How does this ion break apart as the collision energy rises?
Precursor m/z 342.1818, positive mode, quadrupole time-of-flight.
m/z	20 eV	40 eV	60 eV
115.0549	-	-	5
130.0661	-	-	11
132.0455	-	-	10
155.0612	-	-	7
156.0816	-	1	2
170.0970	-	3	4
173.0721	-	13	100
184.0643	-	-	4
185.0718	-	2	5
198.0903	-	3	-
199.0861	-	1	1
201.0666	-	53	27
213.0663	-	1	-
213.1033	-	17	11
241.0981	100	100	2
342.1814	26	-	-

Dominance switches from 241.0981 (C14H13N2O2+) to 173.0721 (C10H9N2O+) across the collision energy range.
- PRECURSOR_TYPE: [M+H]+
- Can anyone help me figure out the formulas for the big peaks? 241.0981 C14H13N2O2+, 213.1033 C13H13N2O+, 201.0666 C11H9N2O2+, 173.0721 C10H9N2O+
- State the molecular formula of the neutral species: C19H23N3O3
- Putative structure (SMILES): CC1COCCN1C(=O)CCc1nc2ccccc2c(=O)n1C1CC1
